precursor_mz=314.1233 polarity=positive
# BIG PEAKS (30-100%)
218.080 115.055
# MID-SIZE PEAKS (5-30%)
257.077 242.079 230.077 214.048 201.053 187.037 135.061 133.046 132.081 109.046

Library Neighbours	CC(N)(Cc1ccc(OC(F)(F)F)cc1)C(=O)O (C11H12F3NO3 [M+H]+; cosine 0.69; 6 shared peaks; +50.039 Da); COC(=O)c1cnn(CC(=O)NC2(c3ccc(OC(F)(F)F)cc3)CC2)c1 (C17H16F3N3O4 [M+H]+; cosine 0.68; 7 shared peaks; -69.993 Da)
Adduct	[M+H]+
Candidate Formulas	C12H21F2NO4S (+0.3 ppm), C13H14F3N5O (+3.1 ppm), C11H19N7S2 (+5.4 ppm), C12H24FNO3S2 (-6.8 ppm), C12H16FN5O4 (-8.3 ppm); 37 CHNOPSFCl formulas within 10 ppm
Formula	C13H14F3N5O
Smiles	Cn1nnc(CNC2(c3cccc(OC(F)(F)F)c3)CC2)n1
Name	N-[(2-methyl-2H-1,2,3,4-tetrazol-5-yl)methyl]-1-[3-(trifluoromethoxy)phenyl]cyclopropan-1-amine
Instrument	Bruker timsTOF Pro 2
Collision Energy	40 eV
